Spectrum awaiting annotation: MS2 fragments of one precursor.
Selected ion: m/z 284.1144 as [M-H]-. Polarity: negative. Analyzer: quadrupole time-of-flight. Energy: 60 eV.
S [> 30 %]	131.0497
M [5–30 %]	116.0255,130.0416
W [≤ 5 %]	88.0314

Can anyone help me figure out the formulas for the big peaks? 131.0497 C9H7O-. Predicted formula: C14H15N5O2. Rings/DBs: 10. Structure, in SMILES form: Cc1cccc2cc(C(=O)NCCCc3nn[nH]n3)oc12. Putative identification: 7-methyl-N-[3-(2H-1,2,3,4-tetrazol-5-yl)propyl]-1-benzofuran-2-carboxamide.
